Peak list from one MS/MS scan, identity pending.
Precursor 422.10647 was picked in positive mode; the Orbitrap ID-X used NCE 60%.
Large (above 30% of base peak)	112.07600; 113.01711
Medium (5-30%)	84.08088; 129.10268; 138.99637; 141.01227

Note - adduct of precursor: [M+H]+
Identify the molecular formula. C18H20ClN5O3S
Structure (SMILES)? NC(=O)C1CCN(C(=O)Cc2csc(NC(=O)Nc3ccc(Cl)cc3)n2)CC1
Compound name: 1-[2-(2-{[(4-CHLOROPHENYL)CARBAMOYL]AMINO}-1,3-THIAZOL-4-YL)ACETYL]PIPERIDINE-4-CARBOXAMIDE
